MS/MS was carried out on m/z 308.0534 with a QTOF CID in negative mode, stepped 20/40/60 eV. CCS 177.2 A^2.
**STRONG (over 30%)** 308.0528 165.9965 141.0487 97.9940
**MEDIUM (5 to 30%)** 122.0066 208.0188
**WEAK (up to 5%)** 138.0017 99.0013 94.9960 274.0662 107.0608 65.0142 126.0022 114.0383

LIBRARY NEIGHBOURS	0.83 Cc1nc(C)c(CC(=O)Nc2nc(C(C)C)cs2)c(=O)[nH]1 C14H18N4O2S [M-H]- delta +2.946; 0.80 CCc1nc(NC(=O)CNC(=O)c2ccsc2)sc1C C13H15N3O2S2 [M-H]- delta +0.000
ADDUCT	[M-H]-
NEUTRAL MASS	309.0606
CANDIDATE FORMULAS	C13H15N3O2S2 (+0.3 ppm), C11H9F2N7S (-0.5 ppm), C8H7F4N7O2 (+3.0 ppm), C10H16FN3O3S2 (-3.3 ppm), C10H14ClF2N5S (-6.4 ppm); 68 CHNOPSFCl formulas within 10 ppm
FORMULA	C13H15N3O2S2
GROUPS	amide; thiophene; thiazole
SMILES	CC(C)c1cnc(NC(=O)CNC(=O)c2ccsc2)s1
